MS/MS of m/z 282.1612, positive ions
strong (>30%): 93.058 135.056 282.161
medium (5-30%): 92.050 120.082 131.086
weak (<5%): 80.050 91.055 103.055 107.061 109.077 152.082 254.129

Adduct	[M+H]+
Neutral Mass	281.1528
Candidate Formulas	C7H20FN9S (-2.6 ppm), C17H19N3O (+4.0 ppm), C11H21F2N3O3 (-4.2 ppm), C10H16FN9 (+9.4 ppm); 14 CHNOPSFCl formulas within 10 ppm
Formula	C17H19N3O
Fragments	135.056 C7H7N2O+, 131.086 C10H11+, 93.058 C6H7N+
Groups	urea, benzene ring, pyridine
Smiles	O=C(NCc1cccnc1)NC1(c2ccccc2)CCC1
Instrument	Bruker timsTOF Pro 2
Collision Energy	stepped 20/40/60 eV
